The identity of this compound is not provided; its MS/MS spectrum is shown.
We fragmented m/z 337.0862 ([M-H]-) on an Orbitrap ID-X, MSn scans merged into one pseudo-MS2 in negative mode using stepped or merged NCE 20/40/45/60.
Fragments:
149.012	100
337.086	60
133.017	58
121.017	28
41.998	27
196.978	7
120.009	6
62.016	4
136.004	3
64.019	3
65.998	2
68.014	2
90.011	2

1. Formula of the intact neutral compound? C15H18N2O5S
2. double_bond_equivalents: 8
3. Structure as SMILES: C1COC2(CCCC2)CN1S(=O)(=O)c1ccc2[nH]c(=O)oc2c1
